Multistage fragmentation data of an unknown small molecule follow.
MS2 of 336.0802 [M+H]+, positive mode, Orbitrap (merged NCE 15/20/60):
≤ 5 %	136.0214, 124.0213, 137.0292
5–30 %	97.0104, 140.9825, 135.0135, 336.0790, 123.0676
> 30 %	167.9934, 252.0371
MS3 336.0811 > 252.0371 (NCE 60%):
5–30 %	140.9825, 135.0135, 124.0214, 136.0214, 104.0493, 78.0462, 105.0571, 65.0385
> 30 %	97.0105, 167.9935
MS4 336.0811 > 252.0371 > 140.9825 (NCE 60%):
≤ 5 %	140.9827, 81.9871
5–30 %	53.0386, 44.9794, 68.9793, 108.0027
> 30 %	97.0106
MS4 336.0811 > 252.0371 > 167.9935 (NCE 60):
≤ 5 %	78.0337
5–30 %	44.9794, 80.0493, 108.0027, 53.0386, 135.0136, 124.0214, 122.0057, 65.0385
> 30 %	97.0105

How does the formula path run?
C11H14N9S2+ -(C2H4N4)-> C9H10N5S2+ -(C2H4N4)-> C7H6NS2+
{"formula": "C11H13N9S2", "smiles": "Cn1nnnc1SCc1cccc(CSc2nnnn2C)n1", "name": "2,6-bis{[(1-methyl-1H-tetraazol-5-yl)sulfanyl]methyl}pyridine"}
